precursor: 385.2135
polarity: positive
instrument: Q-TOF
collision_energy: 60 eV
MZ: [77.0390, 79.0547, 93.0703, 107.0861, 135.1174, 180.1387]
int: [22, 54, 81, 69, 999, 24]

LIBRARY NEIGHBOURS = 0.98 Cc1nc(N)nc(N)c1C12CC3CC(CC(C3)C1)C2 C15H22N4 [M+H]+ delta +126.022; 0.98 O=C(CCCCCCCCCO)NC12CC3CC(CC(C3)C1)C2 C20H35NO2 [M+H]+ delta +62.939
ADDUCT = [M+H]+
FORMULA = C22H28N2O4
FRAGMENTS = 135.1174 C10H15+, 107.0861 C8H11+, 93.0703 C7H9+, 79.0547 C6H7+
DIAGNOSTIC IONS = 77.0390 = phenyl
GROUPS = ester, amide, methoxy, benzene ring
NAME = methyl 3-{3-[(adamantan-1-yl)formamido]propanamido}benzoate
SMILES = COC(=O)c1cccc(NC(=O)CCNC(=O)C23CC4CC(CC(C4)C2)C3)c1
